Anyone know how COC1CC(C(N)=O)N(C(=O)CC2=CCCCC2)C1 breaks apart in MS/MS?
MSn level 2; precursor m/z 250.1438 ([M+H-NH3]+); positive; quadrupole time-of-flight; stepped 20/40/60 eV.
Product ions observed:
strong (>30%): 98.060 [C5H8NO+] 100.077 [C5H10NO+] 146.099
